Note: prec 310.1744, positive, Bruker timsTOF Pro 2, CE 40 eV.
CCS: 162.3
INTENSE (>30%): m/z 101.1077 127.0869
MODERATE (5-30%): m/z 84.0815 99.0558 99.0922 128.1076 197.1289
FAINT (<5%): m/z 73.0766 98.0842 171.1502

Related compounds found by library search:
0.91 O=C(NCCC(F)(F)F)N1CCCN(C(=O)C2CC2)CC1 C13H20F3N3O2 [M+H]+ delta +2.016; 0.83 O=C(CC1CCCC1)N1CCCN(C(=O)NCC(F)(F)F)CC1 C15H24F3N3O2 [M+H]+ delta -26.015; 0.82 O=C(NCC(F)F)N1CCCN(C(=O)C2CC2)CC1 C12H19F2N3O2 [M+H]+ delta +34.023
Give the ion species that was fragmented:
[M+H]+
Neutral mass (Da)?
309.1664
Which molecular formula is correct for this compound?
C13H22F3N3O2
Candidate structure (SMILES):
O=C(NC(C)C(F)(F)F)N1CCCN(C(=O)C(C)C)CC1
